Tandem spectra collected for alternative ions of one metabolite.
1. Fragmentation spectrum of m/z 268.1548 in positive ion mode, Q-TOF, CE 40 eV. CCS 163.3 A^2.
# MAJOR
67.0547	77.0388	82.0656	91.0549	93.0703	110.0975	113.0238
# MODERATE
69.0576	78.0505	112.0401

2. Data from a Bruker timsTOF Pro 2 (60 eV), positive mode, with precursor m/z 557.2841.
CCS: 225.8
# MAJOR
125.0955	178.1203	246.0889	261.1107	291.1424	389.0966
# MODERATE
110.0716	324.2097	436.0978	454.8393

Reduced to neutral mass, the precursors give 267.1475 from 268.1548 as [M+H]+, 267.1474 from 557.2841 as [2M+Na]+.
1. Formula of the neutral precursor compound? C14H21NO4
2. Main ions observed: from the [2M+Na]+ precursor, 261.1107 C13H18NaO4+, 178.1203 C9H17NNaO+, 125.0955 C8H13O+, 110.0716 C7H10O+
3. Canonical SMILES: CCOC1CC(NC(=O)C2CC2C(=O)O)C12CCC2
